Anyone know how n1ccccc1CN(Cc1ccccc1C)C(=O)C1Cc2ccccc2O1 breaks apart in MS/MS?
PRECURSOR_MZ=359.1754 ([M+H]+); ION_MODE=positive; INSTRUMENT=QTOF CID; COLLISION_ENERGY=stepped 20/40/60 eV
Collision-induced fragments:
77.039=7 (C6H5+)
79.055=6 (C6H7+)
103.055=5 (C8H7+)
105.070=100 (C8H9+)
359.176=18 (C23H23N2O2+)
Ion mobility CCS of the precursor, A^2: 183.6
